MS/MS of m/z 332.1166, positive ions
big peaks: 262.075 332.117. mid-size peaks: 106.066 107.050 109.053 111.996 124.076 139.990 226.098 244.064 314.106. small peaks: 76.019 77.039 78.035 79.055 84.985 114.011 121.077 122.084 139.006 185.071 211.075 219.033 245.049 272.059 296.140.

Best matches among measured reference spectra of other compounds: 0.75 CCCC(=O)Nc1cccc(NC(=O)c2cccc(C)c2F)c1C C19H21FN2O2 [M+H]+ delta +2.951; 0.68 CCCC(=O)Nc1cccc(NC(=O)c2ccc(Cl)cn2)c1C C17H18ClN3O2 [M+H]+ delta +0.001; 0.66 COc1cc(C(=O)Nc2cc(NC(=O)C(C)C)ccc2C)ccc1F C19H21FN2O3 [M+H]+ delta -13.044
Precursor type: [M+H]+
Possible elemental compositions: C10H18ClN9S (-0.4 ppm), C17H18ClN3O2 (+1.7 ppm), C15H14F5N3 (-4.4 ppm), C12H18FN5O3S (-6.4 ppm); 60 CHNOPSFCl formulas within 10 ppm
Deduce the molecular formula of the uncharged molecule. C17H18ClN3O2
Elemental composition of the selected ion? C17H19ClN3O2+
Main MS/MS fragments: 314.106 C17H17ClN3O+, 262.075 C13H13ClN3O+, 244.064 C13H11ClN3+, 139.990 C6H3ClNO+, 106.066 C7H8N+
Key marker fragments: 77.039 = phenyl
Propose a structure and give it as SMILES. Cc1ccc(NC(=O)C(C)C)cc1NC(=O)c1ccncc1Cl
Title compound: 3-chloro-N-[2-methyl-5-(2-methylpropanamido)phenyl]pyridine-4-carboxamide
MS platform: Bruker timsTOF Pro 2
Which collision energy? stepped 20/40/60 eV
Collision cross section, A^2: 174.2
